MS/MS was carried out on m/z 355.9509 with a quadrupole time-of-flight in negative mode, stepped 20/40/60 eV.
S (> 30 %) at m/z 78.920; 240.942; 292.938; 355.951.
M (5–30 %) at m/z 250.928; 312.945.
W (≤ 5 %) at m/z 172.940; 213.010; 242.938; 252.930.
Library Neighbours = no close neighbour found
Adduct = [M-H]-
Neutral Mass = 356.9583
Formula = C12H9BrFN3O2S
Precursor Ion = C12H8BrFN3O2S-
Groups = amide; benzene ring; thiazole; aryl fluoride; aryl bromide
Smiles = NC(=O)Cc1csc(NC(=O)c2cc(Br)ccc2F)n1
